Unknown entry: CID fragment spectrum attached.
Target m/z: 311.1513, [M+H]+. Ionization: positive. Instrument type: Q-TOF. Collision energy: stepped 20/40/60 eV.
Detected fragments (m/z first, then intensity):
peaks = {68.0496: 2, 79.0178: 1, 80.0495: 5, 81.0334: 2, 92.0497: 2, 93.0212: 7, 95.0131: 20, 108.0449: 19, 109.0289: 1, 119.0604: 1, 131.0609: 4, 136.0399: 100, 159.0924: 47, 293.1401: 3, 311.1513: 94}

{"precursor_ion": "C17H19N4O2+", "fragments": "293.1401 C17H17N4O+, 159.0924 C10H11N2+, 136.0399 C7H6NO2+, 131.0609 C8H7N2+, 108.0449 C6H6NO+, 80.0495 C5H6N+", "formula": "C17H18N4O2", "groups": "amide; methoxy; benzene ring; pyridine; imidazole", "smiles": "COc1ccc(C(=O)NCCCc2nc3ccccc3[nH]2)cn1"}
